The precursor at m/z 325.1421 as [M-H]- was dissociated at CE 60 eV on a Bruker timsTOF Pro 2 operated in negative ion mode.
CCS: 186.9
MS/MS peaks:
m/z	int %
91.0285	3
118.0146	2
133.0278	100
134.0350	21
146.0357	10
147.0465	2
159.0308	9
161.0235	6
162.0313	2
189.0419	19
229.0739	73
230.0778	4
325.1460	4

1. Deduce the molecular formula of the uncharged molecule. C16H18N6O2
2. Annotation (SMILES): Cn1cc(CC2CCN(C(=O)c3cnc4[nH]c(=O)[nH]c4c3)C2)cn1
